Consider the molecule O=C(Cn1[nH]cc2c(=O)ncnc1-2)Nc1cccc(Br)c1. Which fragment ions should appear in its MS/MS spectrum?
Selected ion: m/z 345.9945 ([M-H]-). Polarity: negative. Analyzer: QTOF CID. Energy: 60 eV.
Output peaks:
mz, RA
147.031, 100
78.919, 60
120.021, 53
119.012, 25
134.024, 16
174.016, 14
175.028, 10
122.036, 10
CCS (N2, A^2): 171.2
